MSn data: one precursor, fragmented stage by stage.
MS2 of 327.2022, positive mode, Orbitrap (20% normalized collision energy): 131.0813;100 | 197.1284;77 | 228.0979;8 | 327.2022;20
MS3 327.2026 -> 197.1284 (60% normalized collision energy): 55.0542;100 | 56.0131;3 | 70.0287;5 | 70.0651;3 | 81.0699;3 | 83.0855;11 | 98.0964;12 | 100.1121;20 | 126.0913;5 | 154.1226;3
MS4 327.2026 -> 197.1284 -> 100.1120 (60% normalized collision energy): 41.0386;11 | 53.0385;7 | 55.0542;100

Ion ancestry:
C15H27N4O4+ -(C5H10N2O2)-> C10H17N2O2+ -(C4H3NO2)-> C6H14N+
- Which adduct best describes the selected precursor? [M+H]+
- Formula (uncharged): C15H26N4O4
- What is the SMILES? NC(=O)C1CN(C(=O)NCCC(=O)N2CCCCCC2)CCO1
